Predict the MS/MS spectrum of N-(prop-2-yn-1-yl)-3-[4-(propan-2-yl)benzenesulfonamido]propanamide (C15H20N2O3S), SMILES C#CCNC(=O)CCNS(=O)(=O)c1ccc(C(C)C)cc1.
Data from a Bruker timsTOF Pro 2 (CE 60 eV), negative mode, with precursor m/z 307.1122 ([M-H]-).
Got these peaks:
LARGE, over 30%: 78.9730 79.9809 118.0661 134.0970 182.0284 | MEDIUM, 5 to 30%: 96.0453 183.0370 198.0599
CCS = 179.3
